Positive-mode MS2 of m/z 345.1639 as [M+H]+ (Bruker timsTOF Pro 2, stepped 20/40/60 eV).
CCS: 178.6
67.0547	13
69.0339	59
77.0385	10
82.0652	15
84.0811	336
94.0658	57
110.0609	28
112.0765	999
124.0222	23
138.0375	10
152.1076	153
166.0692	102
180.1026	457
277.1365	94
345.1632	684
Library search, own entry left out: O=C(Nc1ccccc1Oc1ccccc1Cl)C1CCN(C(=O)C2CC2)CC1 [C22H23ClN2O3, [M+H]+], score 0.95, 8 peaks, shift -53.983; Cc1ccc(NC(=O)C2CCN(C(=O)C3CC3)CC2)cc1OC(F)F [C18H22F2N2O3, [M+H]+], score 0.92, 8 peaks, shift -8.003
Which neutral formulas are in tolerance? C19H24N2O2S (+2.3 ppm), C11H28N4O4S2 (+4.1 ppm), C11H21ClN10O (-6.4 ppm); 64 CHNOPSFCl formulas within 10 ppm
Which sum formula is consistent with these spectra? C19H24N2O2S
Ion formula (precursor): C19H25N2O2S+
Canonical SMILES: O=C(C1CC1)N1CCC(C(=O)N2CCCSc3ccccc32)CC1
